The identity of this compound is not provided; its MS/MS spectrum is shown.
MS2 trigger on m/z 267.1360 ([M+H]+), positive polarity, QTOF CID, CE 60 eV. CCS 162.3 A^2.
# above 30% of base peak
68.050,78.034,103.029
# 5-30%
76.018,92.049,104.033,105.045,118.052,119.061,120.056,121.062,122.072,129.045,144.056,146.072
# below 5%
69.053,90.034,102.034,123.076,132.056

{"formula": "C14H14N6", "groups": "nitrile, pyridine", "smiles": "N#Cc1cccnc1N1CCn2c(nnc2C2CC2)C1"}
